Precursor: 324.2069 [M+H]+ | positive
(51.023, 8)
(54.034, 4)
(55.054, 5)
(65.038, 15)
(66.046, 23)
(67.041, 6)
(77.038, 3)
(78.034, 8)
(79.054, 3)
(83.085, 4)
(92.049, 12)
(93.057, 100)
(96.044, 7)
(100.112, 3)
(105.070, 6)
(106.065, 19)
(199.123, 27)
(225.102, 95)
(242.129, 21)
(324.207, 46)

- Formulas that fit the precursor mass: C20H25N3O (-0.4 ppm), C12H29N5O3S (+1.6 ppm), C15H25F4N3 (+3.6 ppm), C13H22FN9 (+4.3 ppm); 7 CHNOPSFCl formulas within 5 ppm
- Proposed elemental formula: C20H25N3O
- Peak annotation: 242.129 C14H16N3O+; 225.102 C14H13N2O+; 199.123 C13H15N2+; 93.057 C6H7N+; 66.046 C5H6+
- Give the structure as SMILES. O=C(Nc1cccc(CCc2ccccn2)c1)NC1CCCCC1
- MS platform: Orbitrap ID-X, MSn scans merged into one pseudo-MS2
- Energy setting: NCE 20/40/45/60 merged
